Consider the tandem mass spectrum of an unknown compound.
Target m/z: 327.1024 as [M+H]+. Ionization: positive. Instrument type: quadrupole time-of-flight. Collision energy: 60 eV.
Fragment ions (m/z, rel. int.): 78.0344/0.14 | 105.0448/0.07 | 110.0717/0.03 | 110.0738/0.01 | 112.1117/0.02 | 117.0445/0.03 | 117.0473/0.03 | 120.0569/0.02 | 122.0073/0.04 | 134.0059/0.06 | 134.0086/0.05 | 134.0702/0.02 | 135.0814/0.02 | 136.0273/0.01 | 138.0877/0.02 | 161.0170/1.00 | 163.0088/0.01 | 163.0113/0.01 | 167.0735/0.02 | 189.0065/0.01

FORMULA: C15H14N6OS
SMILES: Cc1nnc2n1CCN(C(=O)c1cnc(-c3ccccn3)s1)C2
